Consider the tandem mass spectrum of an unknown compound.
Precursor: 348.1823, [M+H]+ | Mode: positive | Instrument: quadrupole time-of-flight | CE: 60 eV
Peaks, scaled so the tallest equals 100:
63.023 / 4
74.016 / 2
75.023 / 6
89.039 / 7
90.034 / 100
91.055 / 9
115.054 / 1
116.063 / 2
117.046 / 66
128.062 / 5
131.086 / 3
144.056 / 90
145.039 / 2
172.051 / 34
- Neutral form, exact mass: 347.1746
- Which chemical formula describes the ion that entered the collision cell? C20H22N5O+
- Which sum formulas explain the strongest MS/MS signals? 172.051 C9H6N3O+, 144.056 C8H6N3+, 90.034 C6H4N+
- To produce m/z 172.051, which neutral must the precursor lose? C11H16N2
- Are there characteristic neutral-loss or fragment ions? 91.055 = benzyl/tropylium
- What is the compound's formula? C20H21N5O
- Please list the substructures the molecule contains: amide, primary amine, benzene ring, pyrrolidine
- What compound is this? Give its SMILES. NCC1CN(C(=O)c2cccc(-n3cncn3)c2)CC1c1ccccc1
